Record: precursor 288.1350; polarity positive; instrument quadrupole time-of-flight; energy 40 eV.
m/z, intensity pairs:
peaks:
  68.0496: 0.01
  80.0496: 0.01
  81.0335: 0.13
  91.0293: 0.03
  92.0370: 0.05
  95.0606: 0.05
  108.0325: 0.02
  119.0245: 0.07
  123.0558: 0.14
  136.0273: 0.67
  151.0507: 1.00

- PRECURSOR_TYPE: [M+H]+
- Molecular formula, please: C15H17N3O3
- Detected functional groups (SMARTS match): methoxy; urea; pyridine; furan
- Any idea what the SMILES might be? COc1ncccc1NC(=O)N(Cc1ccco1)C1CC1
